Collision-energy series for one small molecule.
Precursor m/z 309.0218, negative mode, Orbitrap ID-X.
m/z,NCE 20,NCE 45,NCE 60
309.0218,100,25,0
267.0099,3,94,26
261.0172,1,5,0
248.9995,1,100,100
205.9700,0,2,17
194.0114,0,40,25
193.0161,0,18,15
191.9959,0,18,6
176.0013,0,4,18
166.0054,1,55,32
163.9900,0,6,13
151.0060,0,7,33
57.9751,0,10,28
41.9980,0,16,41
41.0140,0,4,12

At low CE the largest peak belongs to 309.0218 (C12H10ClN4O2S-); by high CE, 248.9995 (C10H6ClN4S-) is largest.
adduct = [M-H]-
fragments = 267.0099 C10H8ClN4OS-, 248.9995 C10H6ClN4S-, 176.0013 C8H3ClN3-, 166.0054 C8H5ClNO-, 41.9980 CNO-
formula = C12H11ClN4O2S
smiles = c1c(Cl)ccc(NC(C)=O)c1-c1n[nH]c(SC)nc1=O
